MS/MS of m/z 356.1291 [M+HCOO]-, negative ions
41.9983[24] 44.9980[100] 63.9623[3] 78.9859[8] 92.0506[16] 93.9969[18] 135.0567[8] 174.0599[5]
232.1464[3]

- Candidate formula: C14H21N3O3S
- What's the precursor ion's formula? C15H22N3O5S-
- Formula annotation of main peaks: 93.9969 CH4NO2S-, 92.0506 C6H6N-, 41.9983 CNO-
- Propose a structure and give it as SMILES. Cc1ncccc1C(=O)NCC1CCN(S(C)(=O)=O)CC1
- MS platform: Orbitrap ID-X
- Which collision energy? 60% (normalized)
